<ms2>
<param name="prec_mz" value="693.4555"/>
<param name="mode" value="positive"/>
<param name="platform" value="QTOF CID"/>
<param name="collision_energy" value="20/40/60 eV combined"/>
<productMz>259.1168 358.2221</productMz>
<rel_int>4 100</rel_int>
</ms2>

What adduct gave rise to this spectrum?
[2M+Na]+
Top-ranked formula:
C17H29N5O2
Assign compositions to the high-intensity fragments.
358.2221 C17H29N5NaO2+, 259.1168 C11H16N4NaO2+
Any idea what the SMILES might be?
CCN(Cc1cnn(C)c1)C(=O)CCNC(=O)NC1CCCCC1
Title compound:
3-[(cyclohexylcarbamoyl)amino]-N-ethyl-N-[(1-methyl-1H-pyrazol-4-yl)methyl]propanamide
